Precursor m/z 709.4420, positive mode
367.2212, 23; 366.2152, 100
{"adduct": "[2M+Na]+", "neutral_mass": "343.2260", "formula": "C20H29N3O2", "instrument": "Bruker timsTOF Pro 2", "collision_energy": "20/40/60 eV combined", "ccs": "273.3"}
